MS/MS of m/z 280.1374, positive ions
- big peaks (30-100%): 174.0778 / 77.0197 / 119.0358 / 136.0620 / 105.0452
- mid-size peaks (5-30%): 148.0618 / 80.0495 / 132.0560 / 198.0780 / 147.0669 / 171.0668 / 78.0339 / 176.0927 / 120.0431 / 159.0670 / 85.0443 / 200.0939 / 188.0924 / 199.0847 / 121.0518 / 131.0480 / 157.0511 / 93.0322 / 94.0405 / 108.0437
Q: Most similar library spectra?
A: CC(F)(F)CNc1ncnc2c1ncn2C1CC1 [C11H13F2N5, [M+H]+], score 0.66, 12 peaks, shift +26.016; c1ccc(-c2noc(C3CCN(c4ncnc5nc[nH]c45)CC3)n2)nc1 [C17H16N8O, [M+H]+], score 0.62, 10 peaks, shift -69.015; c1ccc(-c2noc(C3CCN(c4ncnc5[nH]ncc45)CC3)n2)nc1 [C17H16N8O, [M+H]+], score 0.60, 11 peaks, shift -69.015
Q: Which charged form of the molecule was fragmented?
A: [M+H]+
Q: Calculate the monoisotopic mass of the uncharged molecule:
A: 279.1296
Q: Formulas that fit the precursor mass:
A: C13H15F2N5 (+2.0 ppm), C7H17F4N5O2 (-6.1 ppm), C12H19F2NO4 (+6.8 ppm); 13 CHNOPSFCl formulas within 10 ppm
Q: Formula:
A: C13H15F2N5
Q: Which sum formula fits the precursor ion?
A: C13H16F2N5+
Q: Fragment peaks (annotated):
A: 174.0778 C8H8N5+, 148.0618 C6H6N5+, 136.0620 C5H6N5+, 119.0358 C5H3N4+, 77.0197 C3H3F2+
Q: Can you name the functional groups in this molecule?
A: imidazole, pyrimidine
Q: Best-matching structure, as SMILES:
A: CC1(CNc2ncnc3c2ncn3C2CC2)CC1(F)F
Q: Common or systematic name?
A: 9-cyclopropyl-N-[(2,2-difluoro-1-methylcyclopropyl)methyl]-9H-purin-6-amine
Q: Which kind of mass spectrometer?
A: Bruker timsTOF Pro 2
Q: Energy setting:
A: 60 eV
Q: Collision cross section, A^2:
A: 160.3
